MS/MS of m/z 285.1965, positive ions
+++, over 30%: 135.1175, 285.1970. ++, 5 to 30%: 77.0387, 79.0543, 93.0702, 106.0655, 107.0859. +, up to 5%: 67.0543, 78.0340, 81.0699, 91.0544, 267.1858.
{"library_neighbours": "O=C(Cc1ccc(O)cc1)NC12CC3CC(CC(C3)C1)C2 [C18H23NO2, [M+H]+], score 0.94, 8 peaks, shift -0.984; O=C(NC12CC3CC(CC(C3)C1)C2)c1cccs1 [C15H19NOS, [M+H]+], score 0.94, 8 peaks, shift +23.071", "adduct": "[M+H]+", "candidate_formulas": "C18H24N2O (+1.3 ppm), C16H29O2P (-4.6 ppm), C8H25FN8S (-5.2 ppm), C13H24F4N2 (+5.8 ppm); 10 CHNOPSFCl formulas within 10 ppm", "formula": "C18H24N2O", "fragments": "135.1175 C10H15+, 106.0655 C7H8N+, 93.0702 C7H9+", "smiles": "CC(NC(=O)C12CC3CC(CC(C3)C1)C2)c1ccccn1", "instrument": "Bruker timsTOF Pro 2", "collision_energy": "stepped 20/40/60 eV", "ccs": "171.3"}
